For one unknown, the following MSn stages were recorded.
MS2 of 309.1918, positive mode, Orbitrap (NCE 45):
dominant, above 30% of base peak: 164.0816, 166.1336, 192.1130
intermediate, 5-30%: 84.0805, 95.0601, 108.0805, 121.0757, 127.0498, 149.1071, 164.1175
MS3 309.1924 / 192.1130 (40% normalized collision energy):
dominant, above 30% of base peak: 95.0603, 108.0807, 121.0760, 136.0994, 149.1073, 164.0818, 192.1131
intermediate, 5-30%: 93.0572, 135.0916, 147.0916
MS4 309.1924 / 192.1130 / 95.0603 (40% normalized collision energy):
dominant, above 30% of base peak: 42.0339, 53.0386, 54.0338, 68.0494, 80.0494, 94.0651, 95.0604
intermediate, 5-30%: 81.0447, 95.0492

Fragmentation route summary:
C15H25N4O3+, minus C5H11NO2 gives C10H14N3O+, minus C5H7NO gives C5H7N2+
1. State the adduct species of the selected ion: [M+H]+
2. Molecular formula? C15H24N4O3
3. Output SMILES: Cn1cncc1C1CCN(C(=O)NCC2COCCO2)CC1
